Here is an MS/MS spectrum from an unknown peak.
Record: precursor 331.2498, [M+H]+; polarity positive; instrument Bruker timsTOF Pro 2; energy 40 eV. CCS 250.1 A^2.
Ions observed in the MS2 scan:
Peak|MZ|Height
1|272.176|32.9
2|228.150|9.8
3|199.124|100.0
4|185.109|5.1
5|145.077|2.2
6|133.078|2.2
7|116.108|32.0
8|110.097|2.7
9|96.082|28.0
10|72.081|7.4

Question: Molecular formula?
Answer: C19H30N4O
Question: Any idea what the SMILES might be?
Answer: C1CN(CC(O)CN(C)CC)CCC1Cc1nc2ccccc2[nH]1
